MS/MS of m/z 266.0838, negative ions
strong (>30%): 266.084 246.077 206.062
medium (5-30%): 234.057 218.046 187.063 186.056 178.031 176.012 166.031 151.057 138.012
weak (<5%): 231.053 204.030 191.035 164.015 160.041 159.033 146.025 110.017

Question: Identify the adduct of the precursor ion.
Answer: [M-H]-
Question: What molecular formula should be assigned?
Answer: C13H14FNO4
Question: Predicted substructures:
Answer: ester; amide; phenol; methoxy; benzene ring; aryl fluoride
Question: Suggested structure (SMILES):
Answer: COC(=O)CN(C(=O)c1ccc(O)cc1F)C1CC1
Question: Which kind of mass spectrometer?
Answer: Bruker timsTOF Pro 2
Question: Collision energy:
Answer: 20 eV
Question: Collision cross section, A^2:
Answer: 160.9
